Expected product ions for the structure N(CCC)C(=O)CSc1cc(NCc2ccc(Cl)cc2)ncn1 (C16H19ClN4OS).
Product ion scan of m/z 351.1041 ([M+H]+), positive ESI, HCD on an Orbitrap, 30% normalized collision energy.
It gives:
{125.015, 32} | {264.035, 6} | {292.030, 100} | {351.104, 3}
